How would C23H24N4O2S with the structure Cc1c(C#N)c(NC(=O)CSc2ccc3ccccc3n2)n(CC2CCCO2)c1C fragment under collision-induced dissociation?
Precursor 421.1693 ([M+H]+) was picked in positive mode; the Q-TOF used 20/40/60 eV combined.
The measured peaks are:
<peaks>
128.050 : 19;
174.038 : 62;
176.083 : 7;
202.033 : 100;
218.130 : 11;
220.145 : 12;
260.140 : 28;
404.145 : 27;
421.170 : 60
</peaks>
Collision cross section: 200.1
